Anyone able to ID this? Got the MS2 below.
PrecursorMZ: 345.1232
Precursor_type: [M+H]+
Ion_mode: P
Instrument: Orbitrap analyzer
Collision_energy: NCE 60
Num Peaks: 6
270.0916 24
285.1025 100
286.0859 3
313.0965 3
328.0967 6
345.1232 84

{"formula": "C21H16N2O3", "smiles": "COC(=O)c1ccccc1-c1c2ccc(=N)cc-2oc2cc(N)ccc12", "name": "Rhodamine 123 free base"}
